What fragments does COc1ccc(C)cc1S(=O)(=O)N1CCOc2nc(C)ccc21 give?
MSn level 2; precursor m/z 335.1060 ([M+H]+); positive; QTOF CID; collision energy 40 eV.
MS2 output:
80.0501, 135 (C5H6N+) | 94.0656, 69 (C6H8N+) | 95.0732, 59 (C6H9N+) | 108.0449, 45 (C6H6NO+) | 109.0528, 999 (C6H7NO+)
122.0605, 164 (C7H8NO+) | 123.0682, 638 (C7H9NO+) | 135.0560, 57 (C7H7N2O+) | 149.0714, 327 (C8H9N2O+) | 150.0792, 815 (C8H10N2O+)
255.9858, 29
CCS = 172.9
